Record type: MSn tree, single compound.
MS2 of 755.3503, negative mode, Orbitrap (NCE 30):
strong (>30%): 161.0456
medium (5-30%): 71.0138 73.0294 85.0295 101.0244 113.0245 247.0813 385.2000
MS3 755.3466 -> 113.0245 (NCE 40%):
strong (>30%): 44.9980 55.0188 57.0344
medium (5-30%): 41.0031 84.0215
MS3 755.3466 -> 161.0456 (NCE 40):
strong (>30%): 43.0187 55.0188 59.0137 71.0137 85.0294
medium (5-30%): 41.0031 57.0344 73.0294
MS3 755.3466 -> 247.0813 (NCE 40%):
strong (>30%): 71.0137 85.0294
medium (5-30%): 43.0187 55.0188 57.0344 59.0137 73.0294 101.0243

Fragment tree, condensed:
C37H55O16- -(C32H50O13)-> C5H5O3-
C37H55O16- -(C31H46O11)-> C6H9O5-
C37H55O16- -(C27H40O9)-> C10H15O7-
adduct	[M+HCOO]-
formula	C36H54O14
class	Steroid lactones
smiles	COC1CC(OC2CCC3(C=O)C4CCC5(C)C(C6=CC(=O)OC6)CCC5(O)C4CCC3(O)C2)OC(C)C1OC1OC(CO)C(O)C(O)C1O
name	Strophanthin K
